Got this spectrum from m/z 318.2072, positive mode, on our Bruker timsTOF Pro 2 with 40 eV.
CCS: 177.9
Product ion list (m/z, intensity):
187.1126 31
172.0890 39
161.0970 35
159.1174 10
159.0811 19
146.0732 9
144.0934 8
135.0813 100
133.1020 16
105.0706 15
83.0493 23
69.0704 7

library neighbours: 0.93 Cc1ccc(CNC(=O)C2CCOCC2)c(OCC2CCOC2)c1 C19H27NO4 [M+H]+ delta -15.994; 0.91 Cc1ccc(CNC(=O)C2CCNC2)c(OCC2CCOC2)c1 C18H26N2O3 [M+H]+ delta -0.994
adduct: [M+H]+
candidate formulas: C19H27NO3 (+2.6 ppm), C12H24FN7O2 (+7.5 ppm), C14H25F2N5O (-8.8 ppm); 12 CHNOPSFCl formulas within 10 ppm
formula: C19H27NO3
smiles: Cc1ccc(CNC(=O)C2CCCC2)c(OCC2CCOC2)c1
